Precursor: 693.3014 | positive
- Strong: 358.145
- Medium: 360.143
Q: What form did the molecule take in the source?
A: [2M+Na]+
Q: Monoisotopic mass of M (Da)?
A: 335.1555
Q: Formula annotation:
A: C18H25NO3S
Q: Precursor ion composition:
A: C36H50N2NaO6S2+
Q: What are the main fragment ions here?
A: 358.145 C18H25NNaO3S+
Q: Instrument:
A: Bruker timsTOF Pro 2
Q: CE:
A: 40 eV
Q: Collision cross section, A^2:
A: 261.1
